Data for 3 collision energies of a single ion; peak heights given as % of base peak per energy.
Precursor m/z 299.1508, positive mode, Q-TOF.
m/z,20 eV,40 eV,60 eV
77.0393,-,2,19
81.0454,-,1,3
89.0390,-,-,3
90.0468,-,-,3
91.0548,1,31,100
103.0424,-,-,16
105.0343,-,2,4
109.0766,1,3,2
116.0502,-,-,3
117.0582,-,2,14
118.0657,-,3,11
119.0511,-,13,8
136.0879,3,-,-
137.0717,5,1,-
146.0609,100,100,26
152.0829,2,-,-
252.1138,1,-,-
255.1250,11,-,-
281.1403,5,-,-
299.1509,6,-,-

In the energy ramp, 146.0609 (C9H8NO+) starts as the base peak and 91.0548 (C7H7+) ends as it.
- Adduct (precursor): [M+H]+
- Which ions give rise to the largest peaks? 255.1250 C14H15N4O+; 146.0609 C9H8NO+; 119.0511 C8H7O+; 118.0657 C8H8N+; 117.0582 C8H7N+; 103.0424 C7H5N+; 91.0548 C7H7+; 77.0393 C6H5+
- What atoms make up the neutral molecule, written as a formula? C16H18N4O2
- Structural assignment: COc1ccc(CNC2CCOC2c2ccn[nH]2)cc1C#N
